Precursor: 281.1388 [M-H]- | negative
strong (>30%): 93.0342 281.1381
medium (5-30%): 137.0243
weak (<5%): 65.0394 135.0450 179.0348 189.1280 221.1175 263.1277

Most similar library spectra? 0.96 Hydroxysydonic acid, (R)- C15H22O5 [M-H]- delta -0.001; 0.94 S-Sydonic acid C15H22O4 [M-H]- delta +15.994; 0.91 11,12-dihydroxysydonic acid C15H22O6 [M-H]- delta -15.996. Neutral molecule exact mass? 282.1467. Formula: C15H22O5. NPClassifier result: Terpenoids; Sesquiterpenoids; Bisabolane sesquiterpenoids. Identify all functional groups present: carboxylic acid, phenol, alcohol, benzene ring. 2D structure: CC(CO)CCCC(C)(O)c1ccc(C(=O)O)cc1O. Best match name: 12-Hydroxysydonic acid. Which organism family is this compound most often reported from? Trichocomaceae. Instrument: Orbitrap ID-X. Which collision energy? NCE 20/45/60 merged.
